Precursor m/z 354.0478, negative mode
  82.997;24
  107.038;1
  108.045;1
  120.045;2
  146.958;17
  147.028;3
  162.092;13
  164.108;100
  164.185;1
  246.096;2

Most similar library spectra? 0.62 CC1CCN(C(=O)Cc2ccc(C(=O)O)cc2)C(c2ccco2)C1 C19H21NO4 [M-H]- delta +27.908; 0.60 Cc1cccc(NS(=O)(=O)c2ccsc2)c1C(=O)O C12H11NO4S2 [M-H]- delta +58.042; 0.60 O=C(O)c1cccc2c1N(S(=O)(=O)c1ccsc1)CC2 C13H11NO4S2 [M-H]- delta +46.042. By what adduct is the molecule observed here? [M-H]-. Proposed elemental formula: C15H17NO5S2. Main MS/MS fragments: 164.108 C10H14NO-; 162.092 C10H12NO-; 146.958 C4H3O2S2-; 82.997 C4H3S-. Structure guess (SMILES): CC(C)CN(c1cccc(O)c1)S(=O)(=O)c1cc(C(=O)O)cs1. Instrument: Bruker timsTOF Pro 2. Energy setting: 40 eV. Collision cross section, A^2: 174.8.
